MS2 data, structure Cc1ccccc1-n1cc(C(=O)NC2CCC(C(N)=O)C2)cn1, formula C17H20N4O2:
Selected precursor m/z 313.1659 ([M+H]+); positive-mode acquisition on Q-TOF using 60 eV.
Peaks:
91.0541   1.00 = C7H7+
103.0548   0.13
118.0664   0.35
130.0657   0.90
140.0497   0.16 = C10H6N+
142.0530   0.28 = C9H6N2+
155.0601   0.12 = C10H7N2+
156.0676   0.31 = C10H8N2+
157.0753   0.20 = C10H9N2+
158.0616   0.20
167.0606   0.18 = C11H7N2+
185.0728   0.61 = C11H9N2O+
Collision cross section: 180.6
